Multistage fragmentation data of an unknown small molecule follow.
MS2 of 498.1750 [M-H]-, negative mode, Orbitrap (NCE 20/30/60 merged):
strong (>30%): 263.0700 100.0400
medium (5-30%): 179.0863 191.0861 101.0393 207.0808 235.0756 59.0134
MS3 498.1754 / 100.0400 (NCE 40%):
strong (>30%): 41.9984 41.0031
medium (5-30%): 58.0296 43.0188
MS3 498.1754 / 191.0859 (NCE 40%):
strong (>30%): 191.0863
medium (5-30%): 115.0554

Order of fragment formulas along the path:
C26H28NO9-, minus C22H22O7 gives C4H6NO2-
C26H28NO9-, minus C11H17NO9 gives C15H11-
What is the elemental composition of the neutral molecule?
C26H29NO9
Please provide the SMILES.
OC(C1=C(c2ccccc2)C(OC2OC(COC)C(O)C(O)C2NC(C)=O)OC1=O)c1ccccc1
